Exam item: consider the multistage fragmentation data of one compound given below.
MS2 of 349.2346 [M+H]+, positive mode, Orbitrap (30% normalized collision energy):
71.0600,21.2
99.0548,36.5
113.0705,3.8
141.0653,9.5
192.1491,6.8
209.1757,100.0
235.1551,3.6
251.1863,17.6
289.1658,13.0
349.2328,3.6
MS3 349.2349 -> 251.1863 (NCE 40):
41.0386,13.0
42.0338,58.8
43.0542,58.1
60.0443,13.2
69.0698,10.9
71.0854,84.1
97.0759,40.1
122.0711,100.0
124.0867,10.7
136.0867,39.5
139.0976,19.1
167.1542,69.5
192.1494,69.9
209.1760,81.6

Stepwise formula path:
C17H29N6O2+ -(C4H6N2O)-> C13H23N4O+
1. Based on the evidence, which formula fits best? C17H28N6O2
2. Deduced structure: CCCCCn1nc(C)c(C=NNC(=O)CC2NCCNC2=O)c1C
